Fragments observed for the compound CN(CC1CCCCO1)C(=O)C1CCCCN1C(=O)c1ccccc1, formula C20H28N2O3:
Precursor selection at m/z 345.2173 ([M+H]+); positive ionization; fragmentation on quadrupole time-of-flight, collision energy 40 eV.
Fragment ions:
above 30% of base peak at m/z 130.123 [C7H16NO+], 216.102 [C13H14NO2+].
5-30% at m/z 99.081 [C6H11O+], 105.034 [C7H5O+], 188.108 [C12H14NO+].
below 5% at m/z 104.050 [C7H6N+].
